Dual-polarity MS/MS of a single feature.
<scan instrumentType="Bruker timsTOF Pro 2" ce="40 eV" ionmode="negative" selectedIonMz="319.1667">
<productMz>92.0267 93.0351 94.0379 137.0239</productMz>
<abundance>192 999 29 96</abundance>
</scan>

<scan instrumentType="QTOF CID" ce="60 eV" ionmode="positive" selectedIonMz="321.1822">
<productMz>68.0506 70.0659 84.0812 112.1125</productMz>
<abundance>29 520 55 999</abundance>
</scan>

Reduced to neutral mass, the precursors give 320.1740 from 319.1667 as [M-H]-; 320.1749 from 321.1822 as [M+H]+.
formula	C17H24N2O4
fragments	from the [M-H]- precursor, 137.0239 C7H5O3-; 93.0351 C6H5O-; 92.0267 C6H4O-
smiles	CCCN1CCCC1C(=O)NCCOc1ccc(C(=O)O)cc1
